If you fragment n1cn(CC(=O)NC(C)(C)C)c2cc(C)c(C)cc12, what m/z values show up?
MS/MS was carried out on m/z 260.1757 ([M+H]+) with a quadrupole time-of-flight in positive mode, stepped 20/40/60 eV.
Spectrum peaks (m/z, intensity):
tall (30-100%) | 260.1766 [C15H22N3O+],204.1139 [C11H14N3O+],159.0922 [C10H11N2+],147.0923 [C9H11N2+]
medium (5-30%) | 187.0875 [C11H11N2O+],145.0762 [C9H9N2+],132.0683 [C8H8N2+],131.0606 [C8H7N2+]
short (0-5%) | 144.0687 [C9H8N2+],132.0815,120.0810,117.0574,105.0702
